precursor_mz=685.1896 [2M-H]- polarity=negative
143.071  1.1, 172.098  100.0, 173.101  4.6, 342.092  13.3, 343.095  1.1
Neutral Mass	343.0987
Formula	C16H19ClFNO4
Fragments	172.098 C8H14NO3-
Smiles	O=C(Cc1ccc(F)cc1Cl)NCC(C(=O)O)C1CCOCC1
Instrument	Bruker timsTOF Pro 2
Collision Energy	60 eV
Ccs	249.4
